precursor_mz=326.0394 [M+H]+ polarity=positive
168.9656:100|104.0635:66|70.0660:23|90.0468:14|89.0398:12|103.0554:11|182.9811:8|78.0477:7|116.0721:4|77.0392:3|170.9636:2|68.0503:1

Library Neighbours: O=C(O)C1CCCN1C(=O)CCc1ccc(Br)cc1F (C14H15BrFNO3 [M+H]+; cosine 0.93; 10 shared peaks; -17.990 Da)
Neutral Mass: 325.0314
Formula: C14H16BrNO3
Fragments: 182.9811 C8H8Br+; 168.9656 C7H6Br+; 104.0635 C8H8+; 103.0554 C8H7+; 90.0468 C7H6+; 89.0398 C7H5+; 78.0477 C6H6+; 70.0660 C4H8N+
Rdbe: 7
Smiles: O=C(O)C1CCCN1C(=O)CCc1ccc(Br)cc1
Instrument: Bruker timsTOF Pro 2
Collision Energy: 60 eV
Ccs: 164.8
